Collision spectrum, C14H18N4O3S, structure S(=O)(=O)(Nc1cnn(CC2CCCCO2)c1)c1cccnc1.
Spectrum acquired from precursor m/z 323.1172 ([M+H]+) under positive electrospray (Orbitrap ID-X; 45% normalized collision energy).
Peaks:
43.018 56
55.054 10
79.054 29
81.070 100
85.064 28
96.055 50
99.080 15
126.091 15
144.011 31
180.113 23
181.121 11
225.045 11
